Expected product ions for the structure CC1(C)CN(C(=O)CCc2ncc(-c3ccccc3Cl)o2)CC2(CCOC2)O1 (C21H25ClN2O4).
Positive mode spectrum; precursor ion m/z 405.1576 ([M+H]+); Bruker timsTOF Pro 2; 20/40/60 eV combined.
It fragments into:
mz,intensity
405.1579,100
387.1481,11
234.0325,87
206.0377,5
192.0220,48
151.0316,5
137.0162,56
83.0497,5
CCS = 201.7
